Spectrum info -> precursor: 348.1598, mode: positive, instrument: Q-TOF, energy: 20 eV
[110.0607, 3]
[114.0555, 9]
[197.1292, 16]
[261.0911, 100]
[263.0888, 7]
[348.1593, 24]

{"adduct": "[M+H]+", "neutral_mass": "347.1515", "candidate_formulas": "C15H21N7OS (-0.9 ppm), C14H25N3O5S (+3.0 ppm), C11H27Cl2N5O3 (+9.9 ppm); 57 CHNOPSFCl formulas within 10 ppm", "formula": "C14H25N3O5S", "neutral_losses": "C4H9NO (morpholine) to 261.0911", "smiles": "O=C(N1CCOCC1)N1CCCC(S(=O)(=O)N2CCOCC2)C1"}
